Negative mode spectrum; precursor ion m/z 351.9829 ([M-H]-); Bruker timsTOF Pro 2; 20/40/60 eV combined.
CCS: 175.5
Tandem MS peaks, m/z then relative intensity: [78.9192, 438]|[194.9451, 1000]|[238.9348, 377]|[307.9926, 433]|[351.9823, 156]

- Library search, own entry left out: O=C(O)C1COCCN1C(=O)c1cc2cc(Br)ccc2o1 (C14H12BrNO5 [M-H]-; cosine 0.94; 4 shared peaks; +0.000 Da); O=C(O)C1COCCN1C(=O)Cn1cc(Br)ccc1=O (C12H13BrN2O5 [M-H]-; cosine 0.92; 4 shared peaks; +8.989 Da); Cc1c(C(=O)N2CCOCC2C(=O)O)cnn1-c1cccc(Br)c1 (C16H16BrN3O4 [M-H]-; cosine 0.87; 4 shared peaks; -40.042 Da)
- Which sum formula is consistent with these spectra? C14H12BrNO5
- Any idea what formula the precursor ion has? C14H11BrNO5-
- What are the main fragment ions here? 307.9926 C13H11BrNO3-; 194.9451 C8H4BrO-; 78.9192 Br-
- Structure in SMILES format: O=C(O)C1COCCN1C(=O)c1cc2cccc(Br)c2o1
